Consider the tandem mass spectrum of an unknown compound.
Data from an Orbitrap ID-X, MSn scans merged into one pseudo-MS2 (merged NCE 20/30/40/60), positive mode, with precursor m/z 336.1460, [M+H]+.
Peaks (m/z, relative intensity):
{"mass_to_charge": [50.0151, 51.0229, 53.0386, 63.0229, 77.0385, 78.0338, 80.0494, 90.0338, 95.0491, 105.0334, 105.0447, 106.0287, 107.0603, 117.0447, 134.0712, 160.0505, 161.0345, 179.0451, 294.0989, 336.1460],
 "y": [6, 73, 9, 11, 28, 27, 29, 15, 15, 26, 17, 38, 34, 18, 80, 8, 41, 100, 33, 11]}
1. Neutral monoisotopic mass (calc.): 335.1382
2. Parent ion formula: C18H18N5O2+
3. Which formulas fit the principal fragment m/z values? 294.0989 C15H12N5O2+, 161.0345 C8H5N2O2+, 134.0712 C7H8N3+, 107.0603 C6H7N2+, 51.0229 C4H3+
4. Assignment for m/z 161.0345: C8H5N2O2+
5. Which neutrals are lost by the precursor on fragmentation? C3H6 (propene) to 294.0989
6. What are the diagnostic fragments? 77.0385 = phenyl
7. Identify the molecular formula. C18H17N5O2
8. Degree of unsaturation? 13
9. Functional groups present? amide, benzene ring, furan, pyrazole
10. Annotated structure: [nH]1nc(C(=O)Nc2ccc3cnn(C(C)C)c3c2)cc1-c1ccco1
